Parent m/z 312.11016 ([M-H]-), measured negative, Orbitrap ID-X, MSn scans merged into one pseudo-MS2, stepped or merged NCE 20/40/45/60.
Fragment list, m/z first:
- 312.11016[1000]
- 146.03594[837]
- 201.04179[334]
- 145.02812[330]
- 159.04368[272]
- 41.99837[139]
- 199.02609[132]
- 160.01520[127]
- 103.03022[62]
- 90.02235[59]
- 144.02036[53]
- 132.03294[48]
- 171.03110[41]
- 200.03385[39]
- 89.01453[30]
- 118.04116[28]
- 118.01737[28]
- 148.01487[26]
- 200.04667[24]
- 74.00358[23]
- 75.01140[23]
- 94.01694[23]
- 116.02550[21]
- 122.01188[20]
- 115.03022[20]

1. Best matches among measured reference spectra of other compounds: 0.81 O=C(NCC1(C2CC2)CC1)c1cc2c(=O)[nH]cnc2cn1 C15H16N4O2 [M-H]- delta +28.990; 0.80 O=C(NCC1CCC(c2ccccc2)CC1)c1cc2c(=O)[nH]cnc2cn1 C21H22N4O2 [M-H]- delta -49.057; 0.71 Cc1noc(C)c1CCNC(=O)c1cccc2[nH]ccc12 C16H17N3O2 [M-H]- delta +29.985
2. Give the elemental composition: C15H15N5O3
3. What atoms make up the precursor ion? C15H14N5O3-
4. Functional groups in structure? amide; lactam; pyridine; piperazine; pyrimidine
5. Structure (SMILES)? O=C(c1cc2c(=O)nc[nH]c2cn1)N1CCN(C2CC2)C(=O)C1
